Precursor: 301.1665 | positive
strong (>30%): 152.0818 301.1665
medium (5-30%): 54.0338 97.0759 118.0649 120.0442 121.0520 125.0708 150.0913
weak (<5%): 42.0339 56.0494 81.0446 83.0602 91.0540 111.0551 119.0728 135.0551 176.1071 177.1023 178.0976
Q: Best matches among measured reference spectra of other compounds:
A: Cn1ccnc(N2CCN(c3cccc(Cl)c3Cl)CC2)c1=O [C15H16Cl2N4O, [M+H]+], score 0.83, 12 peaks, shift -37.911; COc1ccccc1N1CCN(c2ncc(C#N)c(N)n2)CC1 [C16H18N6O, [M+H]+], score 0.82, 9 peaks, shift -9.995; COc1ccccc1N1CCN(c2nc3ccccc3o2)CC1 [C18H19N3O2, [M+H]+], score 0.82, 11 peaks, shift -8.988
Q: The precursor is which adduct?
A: [M+H]+
Q: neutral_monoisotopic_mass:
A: 300.1586
Q: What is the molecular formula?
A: C16H20N4O2
Q: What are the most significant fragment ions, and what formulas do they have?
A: 152.0818 C7H10N3O+; 150.0913 C9H12NO+; 121.0520 C7H7NO+; 120.0442 C7H6NO+; 118.0649 C8H8N+
Q: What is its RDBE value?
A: 9
Q: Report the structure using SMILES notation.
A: C1CN(c2nccn(C)c2=O)CCN1c1ccccc1OC
Q: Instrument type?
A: Orbitrap ID-X, MSn scans merged into one pseudo-MS2
Q: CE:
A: stepped or merged NCE 20/30/40/60
